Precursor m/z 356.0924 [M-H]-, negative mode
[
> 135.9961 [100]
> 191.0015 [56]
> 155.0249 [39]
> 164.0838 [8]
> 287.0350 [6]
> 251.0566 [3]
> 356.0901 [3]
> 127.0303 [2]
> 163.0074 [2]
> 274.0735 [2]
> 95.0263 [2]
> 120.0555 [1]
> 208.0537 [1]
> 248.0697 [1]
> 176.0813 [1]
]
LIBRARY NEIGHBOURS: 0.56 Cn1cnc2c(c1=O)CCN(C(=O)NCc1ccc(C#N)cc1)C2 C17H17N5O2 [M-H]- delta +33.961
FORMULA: C17H16ClN5O2
FRAGMENTS: 191.0015 C9H4ClN2O-; 164.0838 C8H10N3O-; 155.0249 C9H3N2O-; 135.9961 C7H3ClN-
SMILES: N#Cc1ccc(CNC(=O)c2cc(N3CCOCC3)ncn2)cc1Cl
INSTRUMENT: Bruker timsTOF Pro 2
COLLISION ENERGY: 40 eV
CCS: 193.0
